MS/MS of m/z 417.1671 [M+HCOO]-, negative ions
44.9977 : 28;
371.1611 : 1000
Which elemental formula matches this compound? C20H24N2O5. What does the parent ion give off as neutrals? CH2O2 (formic acid from the adduct) to 371.1611. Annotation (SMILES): COc1cc(C(=O)Nc2cccc(OCC(=O)N(C)C)c2)cc(OC)c1C. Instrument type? Orbitrap ID-X. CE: NCE 15.
